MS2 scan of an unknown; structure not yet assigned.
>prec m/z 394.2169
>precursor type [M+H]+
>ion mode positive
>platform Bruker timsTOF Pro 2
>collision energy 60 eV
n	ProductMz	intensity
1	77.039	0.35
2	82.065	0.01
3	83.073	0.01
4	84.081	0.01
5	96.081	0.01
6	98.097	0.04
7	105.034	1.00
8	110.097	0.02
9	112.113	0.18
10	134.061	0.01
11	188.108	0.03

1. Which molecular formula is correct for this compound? C20H31N3O3S
2. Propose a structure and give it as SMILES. c1ccc(C(=O)N2CCCC(S(=O)(=O)N(C)CC3CCN(C)CC3)C2)cc1
3. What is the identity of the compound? 1-benzoyl-N-methyl-N-[(1-methylpiperidin-4-yl)methyl]piperidine-3-sulfonamide
